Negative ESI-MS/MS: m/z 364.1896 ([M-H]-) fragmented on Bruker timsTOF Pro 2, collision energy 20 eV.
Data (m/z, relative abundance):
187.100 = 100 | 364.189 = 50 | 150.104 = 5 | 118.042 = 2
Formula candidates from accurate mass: C17H32ClNO5 (-0.1 ppm), C19H23N7O (+1.3 ppm), C12H28N7O4P (+7.8 ppm), C10H26F3N7O4 (-8.1 ppm); 43 CHNOPSFCl formulas within 10 ppm. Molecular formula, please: C19H23N7O. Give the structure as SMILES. CCn1nc(NC(=O)N2CCN(c3ccc(C#N)cn3)CC2)cc1C1CC1. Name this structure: 4-(5-cyanopyridin-2-yl)-N-(5-cyclopropyl-1-ethyl-1H-pyrazol-3-yl)piperazine-1-carboxamide.
